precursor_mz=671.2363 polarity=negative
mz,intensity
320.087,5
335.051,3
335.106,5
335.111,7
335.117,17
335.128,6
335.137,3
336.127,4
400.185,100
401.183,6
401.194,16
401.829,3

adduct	[2M-H]-
neutral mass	336.1222
formula	C18H16N4O3
instrument	Bruker timsTOF Pro 2
collision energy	40 eV
ccs	271.2
